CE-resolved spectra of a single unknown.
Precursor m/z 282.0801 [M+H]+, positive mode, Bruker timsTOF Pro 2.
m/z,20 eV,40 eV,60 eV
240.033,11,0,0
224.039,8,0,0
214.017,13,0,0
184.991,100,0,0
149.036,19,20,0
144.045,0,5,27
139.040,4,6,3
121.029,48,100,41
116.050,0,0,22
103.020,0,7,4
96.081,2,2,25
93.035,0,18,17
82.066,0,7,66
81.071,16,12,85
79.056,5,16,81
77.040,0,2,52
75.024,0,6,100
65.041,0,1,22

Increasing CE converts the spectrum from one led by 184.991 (C7H5O4S+) to one led by 75.024 (C6H3+).
FRAGMENTS	240.033 C10H10NO4S+; 214.017 C8H8NO4S+; 184.991 C7H5O4S+; 121.029 C7H5O2+; 96.081 C6H10N+; 93.035 C6H5O+; 81.071 C6H9+; 79.056 C6H7+
FORMULA	C13H15NO4S
SMILES	O=S(=O)(c1ccc(C(=O)O)cc1)N(CC=C)CC=C
NAME	4-[bis(prop-2-en-1-yl)sulfamoyl]benzoic acid
